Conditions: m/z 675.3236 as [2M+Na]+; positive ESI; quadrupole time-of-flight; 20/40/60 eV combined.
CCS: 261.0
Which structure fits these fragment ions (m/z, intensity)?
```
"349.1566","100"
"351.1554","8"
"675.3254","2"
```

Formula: C16H26N2O3S
Rdbe: 5
